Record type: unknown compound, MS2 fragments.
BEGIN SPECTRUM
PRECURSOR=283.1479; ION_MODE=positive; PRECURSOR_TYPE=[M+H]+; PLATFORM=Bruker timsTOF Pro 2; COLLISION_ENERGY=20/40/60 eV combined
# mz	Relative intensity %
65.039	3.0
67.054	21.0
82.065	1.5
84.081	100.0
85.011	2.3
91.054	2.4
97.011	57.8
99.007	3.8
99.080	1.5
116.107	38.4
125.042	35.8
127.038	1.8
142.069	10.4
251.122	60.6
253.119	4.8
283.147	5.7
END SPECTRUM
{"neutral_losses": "CH4O (methanol) to 251.122", "formula": "C14H22N2O2S", "smiles": "COC1(CNC(=O)NCC(C)c2ccsc2)CCC1"}
